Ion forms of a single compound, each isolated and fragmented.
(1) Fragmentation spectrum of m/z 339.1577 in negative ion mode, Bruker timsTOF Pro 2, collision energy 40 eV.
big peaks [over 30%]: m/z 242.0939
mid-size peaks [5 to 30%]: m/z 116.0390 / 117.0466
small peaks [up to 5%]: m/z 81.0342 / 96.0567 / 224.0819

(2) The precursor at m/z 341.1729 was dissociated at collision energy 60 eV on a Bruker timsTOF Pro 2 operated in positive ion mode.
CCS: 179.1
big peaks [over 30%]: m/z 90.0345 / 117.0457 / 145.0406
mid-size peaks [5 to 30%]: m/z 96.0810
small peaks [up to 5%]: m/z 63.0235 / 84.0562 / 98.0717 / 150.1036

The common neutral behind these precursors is 340.1650 from 339.1577 as [M-H]-; 340.1656 from 341.1729 as [M+H]+.
Formula	C17H20N6O2
Fragments	from the [M+H]+ precursor, 145.0406 C8H5N2O+; 117.0457 C7H5N2+; 98.0717 C4H8N3+; 96.0810 C6H10N+
Smiles	Cn1cnnc1CC1(O)CCCN(C(=O)c2cccc3[nH]ncc23)C1
